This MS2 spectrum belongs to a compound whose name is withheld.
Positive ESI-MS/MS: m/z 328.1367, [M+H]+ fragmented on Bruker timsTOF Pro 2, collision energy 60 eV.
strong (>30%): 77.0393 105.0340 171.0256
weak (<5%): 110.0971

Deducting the [M+H]+ adduct from the precursor gives 328.1367 - 1.0073 = 327.1294 Da.
46 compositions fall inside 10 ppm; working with C16H19F2NO4 (+3.7 ppm; RDBE 7).
Fragment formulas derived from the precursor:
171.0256 C8H5F2O2+, loss of C8H15NO2
110.0971 C7H12N+, loss of C9H8F2O4
105.0340 C7H5O+, loss of C9H15F2NO3
Q: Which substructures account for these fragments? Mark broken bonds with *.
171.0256 *Cc1cccc2c1OC(F)(F)O2
110.0971 *C1CC(C)N(*)C(C)C1
These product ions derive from CC1CC(C(=O)O)CC(C)N1Cc1cccc2c1OC(F)(F)O2, molecular formula C16H19F2NO4.
FYI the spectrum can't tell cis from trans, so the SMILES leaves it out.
